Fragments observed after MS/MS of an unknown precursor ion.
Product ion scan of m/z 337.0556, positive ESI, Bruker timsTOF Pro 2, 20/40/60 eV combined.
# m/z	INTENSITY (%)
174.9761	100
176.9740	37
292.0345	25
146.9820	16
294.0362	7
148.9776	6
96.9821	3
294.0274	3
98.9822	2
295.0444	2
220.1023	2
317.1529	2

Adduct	[M+H]+
Formula	C16H11ClF2N2O2
Smiles	NC(=O)C1Cc2ccccc2N1C(=O)c1ccc(F)c(Cl)c1F
Name	(2S)-1-(3-chloro-2,4-difluorobenzoyl)-2,3-dihydro-1H-indole-2-carboxamide
